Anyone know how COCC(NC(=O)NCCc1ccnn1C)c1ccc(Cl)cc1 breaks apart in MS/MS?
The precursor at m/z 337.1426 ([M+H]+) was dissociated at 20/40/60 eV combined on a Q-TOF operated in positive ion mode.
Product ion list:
(169.0421, 1.00) <C9H10ClO+> | (109.0767, 0.93) <C6H9N2+> | (169.1090, 0.46) <C7H13N4O+> | (152.0824, 0.37) <C7H10N3O+> | (137.0159, 0.35) <C8H6Cl+> | (126.1033, 0.27) <C6H12N3+> | (134.0732, 0.25) | (102.0471, 0.20) <C8H6+> | (105.0706, 0.16) <C8H9+> | (337.1435, 0.13) <C16H22ClN4O2+> | (139.0315, 0.13) <C8H8Cl+> | (101.0394, 0.12) <C8H5+> | (91.0551, 0.12) <C7H7+> | (103.0546, 0.11) <C8H7+> | (97.0767, 0.06) <C5H9N2+> | (119.0496, 0.05) <C8H7O+> | (186.0688, 0.05) <C9H13ClNO+> | (115.0548, 0.04) <C9H7+> | (151.0315, 0.04) <C9H8Cl+> | (116.0625, 0.04) <C9H8+>
